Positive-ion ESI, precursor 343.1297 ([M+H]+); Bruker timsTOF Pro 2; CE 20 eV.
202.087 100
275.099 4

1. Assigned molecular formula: C18H18N2O5
2. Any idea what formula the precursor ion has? C18H19N2O5+
3. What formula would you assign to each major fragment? 202.087 C12H12NO2+
4. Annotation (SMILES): CN(C(=O)C1CC1)c1ccccc1C(=O)NCc1ccc(C(=O)O)o1
5. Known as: 5-({[2-(N-methylcyclopropaneamido)phenyl]formamido}methyl)furan-2-carboxylic acid
